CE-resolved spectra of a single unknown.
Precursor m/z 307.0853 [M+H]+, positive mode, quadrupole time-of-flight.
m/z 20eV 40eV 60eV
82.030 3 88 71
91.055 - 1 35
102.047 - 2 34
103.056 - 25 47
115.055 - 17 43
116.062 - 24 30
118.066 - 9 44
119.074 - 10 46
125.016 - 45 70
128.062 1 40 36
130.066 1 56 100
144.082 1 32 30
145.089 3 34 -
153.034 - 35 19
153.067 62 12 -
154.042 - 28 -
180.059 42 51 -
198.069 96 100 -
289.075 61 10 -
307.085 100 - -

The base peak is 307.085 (C15H16ClN2O3+) when the collision energy is low and 130.066 (C9H8N+) when it is high.
Question: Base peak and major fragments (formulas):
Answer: 289.075 C15H14ClN2O2+; 198.069 C10H13ClNO+; 180.059 C10H11ClN+; 154.042 C8H9ClN+; 153.067 C7H9N2O2+; 145.089 C10H11N+; 144.082 C10H10N+; 130.066 C9H8N+
Question: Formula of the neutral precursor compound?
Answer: C15H15ClN2O3
Question: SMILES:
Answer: O=C(Cc1ccon1)N1CCOC(c2cccc(Cl)c2)C1
